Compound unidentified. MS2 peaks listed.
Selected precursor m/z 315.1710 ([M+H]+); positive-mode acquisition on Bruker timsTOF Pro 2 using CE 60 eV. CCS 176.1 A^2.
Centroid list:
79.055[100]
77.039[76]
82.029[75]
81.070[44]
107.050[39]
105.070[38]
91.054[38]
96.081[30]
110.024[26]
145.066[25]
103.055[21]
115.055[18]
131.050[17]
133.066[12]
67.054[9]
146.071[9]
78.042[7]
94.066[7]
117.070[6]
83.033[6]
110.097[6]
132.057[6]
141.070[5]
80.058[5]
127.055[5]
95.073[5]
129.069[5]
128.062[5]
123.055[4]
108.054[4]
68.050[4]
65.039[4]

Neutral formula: C18H22N2O3. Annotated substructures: amide, benzene ring. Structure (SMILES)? Cc1cc(C(=O)N(C)C2CC(Oc3ccccc3)C2(C)C)on1. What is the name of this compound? N-(2,2-dimethyl-3-phenoxycyclobutyl)-N,3-dimethyl-1,2-oxazole-5-carboxamide.
